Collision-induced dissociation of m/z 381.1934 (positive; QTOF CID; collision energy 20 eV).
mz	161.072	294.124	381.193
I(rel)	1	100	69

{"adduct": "[M+H]+", "candidate_formulas": "C11H25FN10O2S (-1.4 ppm), C21H24N4O3 (+3.4 ppm), C17H29FO8 (+3.9 ppm), C17H30ClFN2O4 (-4.4 ppm); 65 CHNOPSFCl formulas within 10 ppm", "formula": "C21H24N4O3", "fragments": "294.124 C17H16N3O2+", "rdbe": "12", "smiles": "Cc1ccc(NC(=O)c2ccc(NC3CC3)nc2)cc1C(=O)N1CCOCC1"}
